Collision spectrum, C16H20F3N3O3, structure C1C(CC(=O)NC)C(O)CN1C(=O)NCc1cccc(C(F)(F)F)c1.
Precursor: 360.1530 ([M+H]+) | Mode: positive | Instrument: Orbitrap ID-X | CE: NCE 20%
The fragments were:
Major (above 30% of base peak) at m/z 159.113 [C7H15N2O2+]	185.092 [C8H13N2O3+].
Moderate (5-30%) at m/z 128.070 [C6H10NO2+]	141.102 [C7H13N2O+].
Minor (below 5%) at m/z 68.049 [C4H6N+]	342.143 [C16H19F3N3O2+].
